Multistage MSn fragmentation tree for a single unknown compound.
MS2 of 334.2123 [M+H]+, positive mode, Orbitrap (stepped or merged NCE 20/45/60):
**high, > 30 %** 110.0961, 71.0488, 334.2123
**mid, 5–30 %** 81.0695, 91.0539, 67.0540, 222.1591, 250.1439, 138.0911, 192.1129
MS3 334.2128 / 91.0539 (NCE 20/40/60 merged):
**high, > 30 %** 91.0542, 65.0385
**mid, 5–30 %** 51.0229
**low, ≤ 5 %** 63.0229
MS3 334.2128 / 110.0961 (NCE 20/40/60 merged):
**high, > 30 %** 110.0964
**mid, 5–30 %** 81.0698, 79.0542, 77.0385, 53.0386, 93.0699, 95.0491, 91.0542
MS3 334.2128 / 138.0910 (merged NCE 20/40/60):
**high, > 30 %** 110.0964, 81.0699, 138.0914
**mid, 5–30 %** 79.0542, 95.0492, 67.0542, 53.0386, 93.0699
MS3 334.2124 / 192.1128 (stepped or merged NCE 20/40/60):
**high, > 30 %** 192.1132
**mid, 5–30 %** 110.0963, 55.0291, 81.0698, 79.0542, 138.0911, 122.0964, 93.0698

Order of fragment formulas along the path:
C18H28N3O3+, minus C11H21N3O3 gives C7H7+
C18H28N3O3+, minus C11H16N2O3 gives C7H12N+
C18H28N3O3+, minus C10H16N2O2 gives C8H12NO+
C18H28N3O3+, minus C8H14O2 gives C10H14N3O+
- Assigned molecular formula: C18H27N3O3
- Output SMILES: c1(C(C)C)noc(C23CCCC2CN(CC2(CC(=O)O)CC2)C3)n1
